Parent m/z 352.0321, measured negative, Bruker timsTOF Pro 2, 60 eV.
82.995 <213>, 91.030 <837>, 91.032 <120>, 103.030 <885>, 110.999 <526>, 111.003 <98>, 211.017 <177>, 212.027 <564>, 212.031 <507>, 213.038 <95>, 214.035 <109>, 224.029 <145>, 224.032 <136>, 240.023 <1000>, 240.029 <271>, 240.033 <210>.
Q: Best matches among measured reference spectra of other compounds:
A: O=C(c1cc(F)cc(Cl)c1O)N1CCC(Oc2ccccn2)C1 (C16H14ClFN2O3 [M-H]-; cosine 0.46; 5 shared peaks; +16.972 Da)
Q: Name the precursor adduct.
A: [M-H]-
Q: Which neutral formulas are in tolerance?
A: C18H12ClN3OS (+1.2 ppm), C10H16ClF3NO5P (-3.7 ppm), C9H8F4N7O2P (-5.5 ppm), C12H17Cl2N3O3S (+7.4 ppm); 126 CHNOPSFCl formulas within 10 ppm
Q: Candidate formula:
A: C18H12ClN3OS
Q: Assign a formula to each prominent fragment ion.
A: 240.033 C13H7ClN3-, 224.029 C12H6N3S-, 110.999 C6H4Cl-, 82.995 C4H3S-
Q: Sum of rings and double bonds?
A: 14
Q: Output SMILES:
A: c1ccsc1-c1nc2ccccn2c1NC(=O)c1ccc(Cl)cc1
